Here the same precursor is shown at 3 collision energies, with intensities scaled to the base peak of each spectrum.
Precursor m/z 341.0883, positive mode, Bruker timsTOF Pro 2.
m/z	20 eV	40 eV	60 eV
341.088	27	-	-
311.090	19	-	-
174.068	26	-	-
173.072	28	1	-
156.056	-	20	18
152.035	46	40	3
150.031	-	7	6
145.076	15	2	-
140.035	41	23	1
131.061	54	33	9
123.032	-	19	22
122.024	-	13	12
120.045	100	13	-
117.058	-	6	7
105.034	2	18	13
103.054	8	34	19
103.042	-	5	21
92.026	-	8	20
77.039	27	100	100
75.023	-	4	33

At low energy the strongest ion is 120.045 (C7H6NO+), but at high energy 77.039 (C6H5+) outgrows it.
- Which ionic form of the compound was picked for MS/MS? [M+H]+
- Interpreted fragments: 174.068 C9H8N3O+, 156.056 C9H6N3+, 152.035 C7H6NO3+, 140.035 C6H6NO3+, 122.024 C6H4NO2+, 120.045 C7H6NO+, 105.034 C7H5O+, 103.042 C7H5N+
- MolecularFormula: C16H12N4O5
- Candidate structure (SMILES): O=C(COc1ccc([N+](=O)[O-])cc1)Nc1nonc1-c1ccccc1
